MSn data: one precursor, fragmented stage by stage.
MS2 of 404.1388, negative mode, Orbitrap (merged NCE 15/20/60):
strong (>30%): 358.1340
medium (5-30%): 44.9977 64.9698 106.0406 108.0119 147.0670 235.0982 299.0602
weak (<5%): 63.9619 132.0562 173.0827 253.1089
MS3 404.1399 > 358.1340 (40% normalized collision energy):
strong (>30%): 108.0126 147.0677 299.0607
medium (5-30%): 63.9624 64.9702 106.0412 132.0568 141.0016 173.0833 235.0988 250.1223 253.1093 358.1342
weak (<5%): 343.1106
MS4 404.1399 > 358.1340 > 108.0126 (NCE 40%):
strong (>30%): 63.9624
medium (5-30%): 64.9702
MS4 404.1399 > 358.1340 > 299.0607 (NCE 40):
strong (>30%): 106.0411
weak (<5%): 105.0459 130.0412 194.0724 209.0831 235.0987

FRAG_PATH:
C18H22N5O4S- -(CH2O2)-> C17H20N5O2S- -(C15H14N4)-> C2H6NO2S-
C18H22N5O4S- -(CH2O2)-> C17H20N5O2S- -(C3H9N)-> C14H11N4O2S-
- Which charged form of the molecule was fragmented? [M+HCOO]-
- Molecular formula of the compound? C17H21N5O2S
- Give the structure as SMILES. Cc1cc2c(NC(C)c3cccc(S(=O)(=O)N(C)C)c3)nccn2n1
- Which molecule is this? N,N-dimethyl-3-[1-({2-methylpyrazolo[1,5-a]pyrazin-4-yl}amino)ethyl]benzene-1-sulfonamide
